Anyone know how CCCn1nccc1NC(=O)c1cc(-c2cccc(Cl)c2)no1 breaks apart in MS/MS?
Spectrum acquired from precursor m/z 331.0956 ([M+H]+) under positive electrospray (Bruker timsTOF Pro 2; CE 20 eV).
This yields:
+++ (30-100%): 331.096 [C16H16ClN4O2+] 152.082 [C7H10N3O+] | ++ (5-30%): 289.049 [C13H10ClN4O2+] 178.006 [C9H5ClNO+] 134.035 [C6H4N3O+] 110.035 [C4H4N3O+] | + (0-5%): 271.039 [C13H8ClN4O+] 261.054 [C12H10ClN4O+] 180.021 [C9H7ClNO+] 126.103 [C6H12N3+] 84.056 [C3H6N3+]
Collision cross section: 186.7
